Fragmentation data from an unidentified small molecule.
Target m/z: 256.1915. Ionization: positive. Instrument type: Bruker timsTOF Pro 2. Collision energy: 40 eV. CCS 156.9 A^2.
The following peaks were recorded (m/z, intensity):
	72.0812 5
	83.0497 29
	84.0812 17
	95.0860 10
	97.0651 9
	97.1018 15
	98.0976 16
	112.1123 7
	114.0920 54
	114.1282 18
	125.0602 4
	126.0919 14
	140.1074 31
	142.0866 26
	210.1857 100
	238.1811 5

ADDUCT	[M+H]+
NEUTRAL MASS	255.1834
PRECURSOR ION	C14H26NO3+
FRAGMENTS	210.1857 C13H24NO+; 140.1074 C8H14NO+; 114.0920 C6H12NO+
NEUTRAL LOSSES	CH2O2 (formic acid (or H2O + CO)) to 210.1857
FORMULA	C14H25NO3
RDBE	3
GROUPS	carboxylic acid, amide, pyrrolidine
SMILES	CC(C)C1CCCN1C(=O)CC(C)(C)CC(=O)O
